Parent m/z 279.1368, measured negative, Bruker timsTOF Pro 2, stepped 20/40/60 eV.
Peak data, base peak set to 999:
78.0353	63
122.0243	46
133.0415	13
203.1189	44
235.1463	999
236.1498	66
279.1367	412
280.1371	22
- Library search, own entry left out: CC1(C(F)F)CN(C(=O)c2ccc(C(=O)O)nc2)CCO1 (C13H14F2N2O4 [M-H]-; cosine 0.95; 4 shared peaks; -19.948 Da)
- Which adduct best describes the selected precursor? [M-H]-
- Formula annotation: C14H20N2O4
- Assign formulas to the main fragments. 235.1463 C13H19N2O2-, 122.0243 C6H4NO2-, 78.0353 C5H4N-
- Connectivity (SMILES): COC(CNC(=O)c1ccnc(C(=O)O)c1)C(C)(C)C
